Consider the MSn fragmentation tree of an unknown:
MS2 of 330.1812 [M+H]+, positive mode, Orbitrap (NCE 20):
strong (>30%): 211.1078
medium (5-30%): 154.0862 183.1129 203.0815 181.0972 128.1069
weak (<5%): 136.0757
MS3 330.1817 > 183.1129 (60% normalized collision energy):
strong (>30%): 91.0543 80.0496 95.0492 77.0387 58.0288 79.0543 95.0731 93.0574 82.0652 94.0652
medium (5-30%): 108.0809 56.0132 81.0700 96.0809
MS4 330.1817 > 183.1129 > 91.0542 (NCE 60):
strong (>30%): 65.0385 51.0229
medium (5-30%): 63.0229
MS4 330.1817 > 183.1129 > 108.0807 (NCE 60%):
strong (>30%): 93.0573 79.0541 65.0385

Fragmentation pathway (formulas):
C18H24N3O3+ -(C9H9NO)-> C9H15N2O2+ -(C2H8N2O2)-> C7H7+
C18H24N3O3+ -(C9H9NO)-> C9H15N2O2+ -(C2H5NO2)-> C7H10N+
formula	C18H23N3O3
smiles	O=C(NCC(=O)N1CCc2ccccc21)N1CCC2(CCO2)CC1
